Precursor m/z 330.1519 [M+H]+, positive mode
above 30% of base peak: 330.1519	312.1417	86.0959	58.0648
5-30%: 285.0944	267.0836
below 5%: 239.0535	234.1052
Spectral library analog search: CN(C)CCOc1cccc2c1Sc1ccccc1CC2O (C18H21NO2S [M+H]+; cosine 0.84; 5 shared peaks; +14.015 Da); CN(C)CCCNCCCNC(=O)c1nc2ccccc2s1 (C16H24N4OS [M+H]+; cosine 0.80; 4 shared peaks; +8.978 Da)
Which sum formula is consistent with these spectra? C19H23NO2S
Give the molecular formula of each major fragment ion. 312.1417 C19H22NOS+; 86.0959 C5H12N+; 58.0648 C3H8N+
Any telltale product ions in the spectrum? 58.0648 = dimethyliminium
Structure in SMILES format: CN(C)CCCOc1ccc2c(c1)Sc1ccccc1CC2O
MS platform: Orbitrap ID-X
Collision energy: NCE 30
